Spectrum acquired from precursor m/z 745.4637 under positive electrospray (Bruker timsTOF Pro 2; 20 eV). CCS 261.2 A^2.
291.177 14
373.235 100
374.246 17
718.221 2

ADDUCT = [2M+H]+
FORMULA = C19H28N6O2
FRAGMENTS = 373.235 C19H29N6O2+
